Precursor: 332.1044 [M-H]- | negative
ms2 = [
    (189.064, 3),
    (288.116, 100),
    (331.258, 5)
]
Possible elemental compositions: C19H15N3O3 (+1.0 ppm), C12H21ClN5O2P (-1.4 ppm), C12H26ClFNO2PS (+6.7 ppm), C10H18F3N3O6 (-9.3 ppm); 70 CHNOPSFCl formulas within 10 ppm. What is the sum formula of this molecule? C19H15N3O3. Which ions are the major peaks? 288.116 C18H14N3O-. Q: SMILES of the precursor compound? c1ccc2cc(C(=O)OCc3cc(=O)n4cccc(C)c4n3)[nH]c2c1. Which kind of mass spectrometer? Bruker timsTOF Pro 2. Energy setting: 20 eV. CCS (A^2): 187.2.
